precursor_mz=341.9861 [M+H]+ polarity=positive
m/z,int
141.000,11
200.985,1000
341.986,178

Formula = C13H9Cl2N3O2S
Groups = sulfonamide, benzene ring, imidazole, aryl chloride
Smiles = c1(NS(=O)(=O)c2ccccc2)nc2cc(Cl)c(Cl)cc2[nH]1
Name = N-(5,6-dichloro-1H-benzimidazol-2-yl)benzenesulfonamide
Instrument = Orbitrap ID-X
Collision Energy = NCE 30
